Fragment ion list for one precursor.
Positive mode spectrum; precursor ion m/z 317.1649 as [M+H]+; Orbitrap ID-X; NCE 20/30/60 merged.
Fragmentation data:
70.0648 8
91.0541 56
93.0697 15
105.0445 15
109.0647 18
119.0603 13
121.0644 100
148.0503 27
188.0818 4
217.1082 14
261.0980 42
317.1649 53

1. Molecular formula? C18H21FN2O2
2. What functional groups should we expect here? methoxy; tertiary amine; benzene ring; pyridine; pyrrolidine; aryl fluoride
3. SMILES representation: COc1ccccc1CN1CCC(COc2ccc(F)cn2)C1
